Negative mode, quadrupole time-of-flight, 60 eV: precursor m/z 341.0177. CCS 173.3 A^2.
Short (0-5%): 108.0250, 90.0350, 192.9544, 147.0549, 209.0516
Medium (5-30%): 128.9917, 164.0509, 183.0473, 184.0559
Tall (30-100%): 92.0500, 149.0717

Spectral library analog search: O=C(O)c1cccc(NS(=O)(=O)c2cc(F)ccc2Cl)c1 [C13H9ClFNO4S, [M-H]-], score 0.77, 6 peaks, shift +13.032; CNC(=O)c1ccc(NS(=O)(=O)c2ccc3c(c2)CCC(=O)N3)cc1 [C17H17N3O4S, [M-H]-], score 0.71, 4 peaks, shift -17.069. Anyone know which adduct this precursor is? [M-H]-. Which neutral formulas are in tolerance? C14H12ClFN2O3S (+2.5 ppm), C14H14O6S2 (+5.3 ppm), C9H6F4N4O6 (+7.7 ppm), C10H13F6O2PS (-8.3 ppm); 141 CHNOPSFCl formulas within 10 ppm. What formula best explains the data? C14H12ClFN2O3S. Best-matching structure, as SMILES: CNC(=O)c1cccc(NS(=O)(=O)c2ccc(F)c(Cl)c2)c1.
